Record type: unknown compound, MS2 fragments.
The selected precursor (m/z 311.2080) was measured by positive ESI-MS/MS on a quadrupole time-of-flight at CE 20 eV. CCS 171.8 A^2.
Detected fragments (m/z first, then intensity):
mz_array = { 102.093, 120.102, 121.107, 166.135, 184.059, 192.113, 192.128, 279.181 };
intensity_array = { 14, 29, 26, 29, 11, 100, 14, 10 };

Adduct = [M+H]+
Neutral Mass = 310.2005
Precursor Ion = C15H27N4O3+
Fragments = 279.181 C14H23N4O2+; 192.128 C11H16N2O+; 192.113 C10H14N3O+; 166.135 C9H16N3+; 120.102 C5H14NO2+; 102.093 C5H12NO+
Neutral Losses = CH4O (methanol) to 279.181
Formula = C15H26N4O3
Rdbe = 5
Groups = alcohol; methoxy; urea; pyrazole
Name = 3-(1-hydroxy-4-methoxybutan-2-yl)-1-[2-(1H-pyrazol-1-yl)cyclohexyl]urea
Smiles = COCCC(CO)NC(=O)NC1CCCCC1n1cccn1
